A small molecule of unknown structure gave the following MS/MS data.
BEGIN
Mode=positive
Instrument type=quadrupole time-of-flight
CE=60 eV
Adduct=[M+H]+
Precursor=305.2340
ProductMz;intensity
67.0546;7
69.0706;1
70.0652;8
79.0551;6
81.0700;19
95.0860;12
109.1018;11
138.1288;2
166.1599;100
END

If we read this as [M+H]+, the neutral should be 305.2340 - 1.0073 = 304.2267 Da.
Of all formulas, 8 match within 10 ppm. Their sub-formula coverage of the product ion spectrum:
C17H28N4O +1.4 ppm, 100%
C14H29FN4O2 -2.4 ppm, 100%
C15H33N2O2P -4.1 ppm, 97%
C10H25FN10 +6.4 ppm, 39%
C14H32N4OS -9.7 ppm, 97%
Fragment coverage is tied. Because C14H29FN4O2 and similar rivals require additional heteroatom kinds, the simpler C17H28N4O is chosen (+1.4 ppm; RDBE 6).
Which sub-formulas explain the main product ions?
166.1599 C11H20N+, loss of C6H9N3O
109.1018 C8H13+, loss of C9H16N4O
95.0860 C7H11+, loss of C10H18N4O
81.0700 C6H9+, loss of C11H20N4O
79.0551 C6H7+, loss of C11H22N4O
70.0652 C4H8N+, loss of C13H21N3O
67.0546 C5H7+, loss of C12H22N4O
Which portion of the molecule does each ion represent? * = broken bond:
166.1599 *CN1CCC2(CCCCC2)CC1
81.0700 *C1(*)CCCCC1
79.0551 *C1(*)CCCCC1
67.0546 *CCCCC*
Output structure Cc1n[nH]c(C)c1NC(=O)CN1CCC2(CCCCC2)CC1, formula C17H28N4O.
